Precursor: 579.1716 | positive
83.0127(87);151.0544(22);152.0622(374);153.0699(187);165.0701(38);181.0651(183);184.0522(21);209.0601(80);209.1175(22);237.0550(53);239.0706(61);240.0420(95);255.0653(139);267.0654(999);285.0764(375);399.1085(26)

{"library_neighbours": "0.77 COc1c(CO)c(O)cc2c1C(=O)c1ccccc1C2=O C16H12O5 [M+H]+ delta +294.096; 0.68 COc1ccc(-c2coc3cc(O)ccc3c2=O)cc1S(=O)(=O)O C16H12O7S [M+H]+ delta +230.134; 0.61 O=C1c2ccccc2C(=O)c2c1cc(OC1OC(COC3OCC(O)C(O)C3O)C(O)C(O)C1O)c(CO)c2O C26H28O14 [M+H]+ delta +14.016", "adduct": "[M+H]+", "candidate_formulas": "C22H27FN10O4S2 (+0.2 ppm), C27H30O14 (+1.3 ppm), C23H28F5N6O2PS (-1.6 ppm), C33H29ClF2O5 (-4.9 ppm); 401 CHNOPSFCl formulas within 5 ppm", "formula": "C27H30O14", "smiles": "COc1c(CO)c(OC2OC(COC3OCC(O)C(O)C3O)C(O)C(O)C2O)cc2c1C(=O)c1ccccc1C2=O", "name": "damnacanthol-3-O-beta-primeveroside", "main_family": "Rubiaceae", "instrument": "Orbitrap ID-X, MSn scans merged into one pseudo-MS2", "collision_energy": "merged NCE 15/20/40/60"}
